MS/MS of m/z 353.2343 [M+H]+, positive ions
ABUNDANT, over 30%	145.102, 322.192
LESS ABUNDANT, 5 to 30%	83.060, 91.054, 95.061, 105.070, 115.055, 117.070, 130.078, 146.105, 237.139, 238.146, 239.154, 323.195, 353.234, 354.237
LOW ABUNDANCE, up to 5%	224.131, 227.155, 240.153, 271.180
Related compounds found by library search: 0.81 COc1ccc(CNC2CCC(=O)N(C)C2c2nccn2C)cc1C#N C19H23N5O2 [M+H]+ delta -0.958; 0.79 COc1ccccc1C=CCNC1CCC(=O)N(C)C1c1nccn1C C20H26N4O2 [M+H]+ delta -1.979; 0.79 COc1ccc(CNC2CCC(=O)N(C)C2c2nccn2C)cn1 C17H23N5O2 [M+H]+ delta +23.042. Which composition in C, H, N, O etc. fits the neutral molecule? C21H28N4O. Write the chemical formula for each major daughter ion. 322.192 C20H24N3O+; 239.154 C16H19N2+; 237.139 C16H17N2+; 145.102 C11H13+; 130.078 C10H10+; 117.070 C9H9+; 105.070 C8H9+; 83.060 C4H7N2+. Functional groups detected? lactam; secondary amine; benzene ring; imidazole. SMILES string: c1(CNC2CCC(=O)N(C)C2c2nccn2C)ccc2c(c1)CCCC2. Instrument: Bruker timsTOF Pro 2. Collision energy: 20/40/60 eV combined. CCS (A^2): 184.3.
